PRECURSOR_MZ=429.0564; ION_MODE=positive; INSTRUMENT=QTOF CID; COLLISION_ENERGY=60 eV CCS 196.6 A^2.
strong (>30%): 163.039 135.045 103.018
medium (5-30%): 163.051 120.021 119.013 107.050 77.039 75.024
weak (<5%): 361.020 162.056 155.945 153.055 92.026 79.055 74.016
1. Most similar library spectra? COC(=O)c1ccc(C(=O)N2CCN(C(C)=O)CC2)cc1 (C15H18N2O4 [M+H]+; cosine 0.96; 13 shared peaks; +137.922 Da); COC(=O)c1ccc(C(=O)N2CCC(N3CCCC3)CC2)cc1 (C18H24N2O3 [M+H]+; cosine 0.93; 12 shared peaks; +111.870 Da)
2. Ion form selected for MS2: [M+H]+
3. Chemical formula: C19H17BrN4O3
4. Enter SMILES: COC(=O)c1ccc(C(=O)N(CCn2ccnc2)c2ccc(Br)cn2)cc1
